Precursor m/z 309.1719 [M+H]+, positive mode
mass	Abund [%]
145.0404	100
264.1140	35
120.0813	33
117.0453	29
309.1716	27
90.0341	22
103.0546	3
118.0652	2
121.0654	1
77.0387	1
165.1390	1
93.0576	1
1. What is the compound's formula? C18H20N4O
2. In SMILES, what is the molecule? CN(C)CCc1ccc(NC(=O)c2cccc3cn[nH]c23)cc1
3. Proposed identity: N-{4-[2-(dimethylamino)ethyl]phenyl}-1H-indazole-7-carboxamide
4. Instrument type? Bruker timsTOF Pro 2
5. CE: 20/40/60 eV combined
6. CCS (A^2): 181.7
